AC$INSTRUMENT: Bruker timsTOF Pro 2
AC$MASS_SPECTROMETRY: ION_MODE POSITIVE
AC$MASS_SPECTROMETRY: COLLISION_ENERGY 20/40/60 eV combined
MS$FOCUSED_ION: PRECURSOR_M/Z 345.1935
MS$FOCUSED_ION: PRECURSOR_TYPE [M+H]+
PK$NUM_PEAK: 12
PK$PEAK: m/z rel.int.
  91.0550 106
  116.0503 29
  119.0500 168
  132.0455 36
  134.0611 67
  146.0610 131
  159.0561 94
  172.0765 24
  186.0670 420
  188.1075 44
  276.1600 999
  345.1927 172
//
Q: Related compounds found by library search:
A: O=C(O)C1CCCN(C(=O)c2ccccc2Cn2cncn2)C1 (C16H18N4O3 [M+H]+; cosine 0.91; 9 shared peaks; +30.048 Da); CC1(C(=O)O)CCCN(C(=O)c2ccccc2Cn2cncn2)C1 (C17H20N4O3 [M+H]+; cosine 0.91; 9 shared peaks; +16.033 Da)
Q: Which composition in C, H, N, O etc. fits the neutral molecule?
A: C18H24N4O3
Q: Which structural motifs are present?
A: amide; methoxy; benzene ring; morpholine
Q: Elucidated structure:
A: COCC1CN(C(=O)c2ccccc2Cn2cncn2)CC(C)(C)O1
